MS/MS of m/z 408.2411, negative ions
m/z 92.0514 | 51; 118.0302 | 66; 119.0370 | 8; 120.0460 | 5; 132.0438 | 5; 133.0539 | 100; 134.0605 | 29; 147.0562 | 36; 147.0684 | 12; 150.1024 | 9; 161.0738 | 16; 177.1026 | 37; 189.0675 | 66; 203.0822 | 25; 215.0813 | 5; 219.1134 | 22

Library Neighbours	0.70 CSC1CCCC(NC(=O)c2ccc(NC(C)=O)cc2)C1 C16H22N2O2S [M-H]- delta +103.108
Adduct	[M-H]-
Formula	C23H31N5O2
Fragments	189.0675 C10H9N2O2-, 118.0302 C7H4NO-, 92.0514 C6H6N-
Smiles	C(=O)(c1ccc(NC(C)=O)cc1)N(CCC)C1CCN(c2cc(C)nc(C)n2)CC1
Instrument	Bruker timsTOF Pro 2
Collision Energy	60 eV
Ccs	220.1
